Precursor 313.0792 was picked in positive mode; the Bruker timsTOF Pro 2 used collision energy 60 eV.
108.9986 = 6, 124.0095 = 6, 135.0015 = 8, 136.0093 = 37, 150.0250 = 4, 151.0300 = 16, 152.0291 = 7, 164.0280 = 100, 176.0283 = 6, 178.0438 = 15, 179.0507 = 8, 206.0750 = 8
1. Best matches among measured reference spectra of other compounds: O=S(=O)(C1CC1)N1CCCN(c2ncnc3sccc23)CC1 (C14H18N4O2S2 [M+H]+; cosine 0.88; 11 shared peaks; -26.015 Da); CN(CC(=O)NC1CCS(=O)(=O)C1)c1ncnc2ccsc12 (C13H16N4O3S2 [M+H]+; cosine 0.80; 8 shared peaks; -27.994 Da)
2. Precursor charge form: [M+H]+
3. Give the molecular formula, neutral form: C12H16N4O2S2
4. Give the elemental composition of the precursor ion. C12H17N4O2S2+
5. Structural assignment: CS(=O)(=O)N1CCCN(c2ncnc3sccc23)CC1
